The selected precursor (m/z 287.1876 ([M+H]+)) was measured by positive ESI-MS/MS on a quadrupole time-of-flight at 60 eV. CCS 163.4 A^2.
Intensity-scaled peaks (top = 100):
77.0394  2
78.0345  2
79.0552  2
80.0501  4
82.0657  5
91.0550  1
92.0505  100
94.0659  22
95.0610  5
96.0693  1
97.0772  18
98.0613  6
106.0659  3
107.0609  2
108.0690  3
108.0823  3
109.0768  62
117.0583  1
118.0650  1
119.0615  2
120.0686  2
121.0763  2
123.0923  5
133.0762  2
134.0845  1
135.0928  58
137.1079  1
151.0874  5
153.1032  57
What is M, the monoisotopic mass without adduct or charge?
286.1794
Peak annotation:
135.0928 C8H11N2+; 109.0768 C6H9N2+; 92.0505 C6H6N+
Formula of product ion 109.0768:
C6H9N2+
Neutral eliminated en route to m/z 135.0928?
C8H12N2O
Elemental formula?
C16H22N4O
Tentative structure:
Cc1cc(C)n(CC2CN(Cc3cccnc3)CCO2)n1
